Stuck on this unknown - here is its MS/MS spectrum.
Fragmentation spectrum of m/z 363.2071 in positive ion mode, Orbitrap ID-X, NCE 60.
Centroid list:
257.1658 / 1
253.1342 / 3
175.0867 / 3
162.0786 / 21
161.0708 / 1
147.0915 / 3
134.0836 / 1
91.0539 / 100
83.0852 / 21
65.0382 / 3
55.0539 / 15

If [M+H]+ is correct, the neutral compound is 363.2071 - 1.0073 = 362.1998 Da.
5 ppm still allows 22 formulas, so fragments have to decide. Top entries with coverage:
C23H26N2O2 +1.1 ppm, 100%
C20H27FN2O3 -2.1 ppm, 99%
C13H24F2N8O2 +2.2 ppm, 98%
C18H27ClN6 +3.5 ppm, 100%
Fragment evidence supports C23H26N2O2 and C18H27ClN6 equally; accepted formula C23H26N2O2 at +1.1 ppm with RDBE 12.
Working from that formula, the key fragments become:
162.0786 C9H10N2O+, loss of C14H17O
147.0915 C9H11N2+, loss of C14H16O2
91.0539 C7H7+, loss of C16H20N2O2; benzyl/tropylium
83.0852 C6H11+, loss of C17H16N2O2
55.0539 C4H7+, loss of C19H20N2O2
Structural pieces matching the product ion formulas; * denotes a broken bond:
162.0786 *Nc1ccc2c(c1)CCC(=O)N2*
91.0539 *Cc1ccccc1
83.0852 *C1CCCCC1
It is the C23H26N2O2 compound drawn as O=C(Nc1ccc2c(c1)CCC(=O)N2Cc1ccccc1)C1CCCCC1.
